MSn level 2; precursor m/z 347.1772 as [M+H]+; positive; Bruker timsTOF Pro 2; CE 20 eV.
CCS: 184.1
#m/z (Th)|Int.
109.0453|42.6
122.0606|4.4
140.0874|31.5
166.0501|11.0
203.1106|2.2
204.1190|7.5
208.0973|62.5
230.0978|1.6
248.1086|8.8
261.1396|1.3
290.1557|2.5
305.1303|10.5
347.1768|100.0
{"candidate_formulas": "C11H25ClF2N6O2 (+1.1 ppm), C19H23FN2O3 (+1.9 ppm), C16H27FN2O3S (-7.9 ppm); 57 CHNOPSFCl formulas within 10 ppm", "formula": "C19H23FN2O3", "fragments": "305.1303 C16H18FN2O3+, 208.0973 C11H14NO3+, 166.0501 C8H8NO3+, 140.0874 C8H11FN+, 109.0453 C7H6F+", "diagnostic_ions": "109.0453 = fluorobenzyl", "smiles": "Cc1[nH]c(C(=O)N(C)Cc2ccccc2F)c(C)c1C(=O)OC(C)C"}
